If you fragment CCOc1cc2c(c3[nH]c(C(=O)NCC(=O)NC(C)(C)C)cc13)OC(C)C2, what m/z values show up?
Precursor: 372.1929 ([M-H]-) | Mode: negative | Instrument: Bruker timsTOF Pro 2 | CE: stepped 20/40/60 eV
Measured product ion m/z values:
144.0461 = 3
168.0454 = 3
172.0401 = 18
186.0556 = 7
187.0636 = 4
229.0625 = 6
245.1170 = 9
301.1066 = 5
328.1297 = 44
342.1460 = 8
343.1530 = 63
372.1925 = 100
Collision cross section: 210.2
